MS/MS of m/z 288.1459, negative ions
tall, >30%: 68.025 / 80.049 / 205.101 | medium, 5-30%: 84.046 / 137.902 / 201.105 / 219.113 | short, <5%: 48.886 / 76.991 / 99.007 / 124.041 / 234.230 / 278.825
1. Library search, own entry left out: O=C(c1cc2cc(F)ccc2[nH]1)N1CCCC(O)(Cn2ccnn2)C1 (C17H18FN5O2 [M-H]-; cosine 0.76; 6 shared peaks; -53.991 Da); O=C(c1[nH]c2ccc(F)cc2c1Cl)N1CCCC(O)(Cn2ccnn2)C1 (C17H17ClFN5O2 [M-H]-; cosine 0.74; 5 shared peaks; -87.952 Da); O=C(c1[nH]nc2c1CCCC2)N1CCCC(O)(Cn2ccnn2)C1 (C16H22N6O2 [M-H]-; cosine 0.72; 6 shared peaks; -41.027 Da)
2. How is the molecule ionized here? [M-H]-
3. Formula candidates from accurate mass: C11H23ClF3N3 (-0.3 ppm), C14H27NOS2 (-0.8 ppm), C13H23NO6 (+2.2 ppm), C14H19N5O2 (-2.4 ppm); 12 CHNOPSFCl formulas within 10 ppm
4. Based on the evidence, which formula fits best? C14H19N5O2
5. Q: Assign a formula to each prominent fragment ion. 219.113 C12H15N2O2-; 201.105 C12H13N2O-; 84.046 C4H6NO-; 80.049 C5H6N-; 68.025 C2H2N3-
6. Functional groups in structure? amide; alcohol; piperidine
7. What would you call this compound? 1-(3-methyl-1H-pyrrole-2-carbonyl)-3-[(1H-1,2,3-triazol-1-yl)methyl]piperidin-3-ol
8. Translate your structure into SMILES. Cc1cc[nH]c1C(=O)N1CCCC(O)(Cn2ccnn2)C1
9. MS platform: Bruker timsTOF Pro 2
10. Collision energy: 40 eV
11. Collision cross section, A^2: 175.0
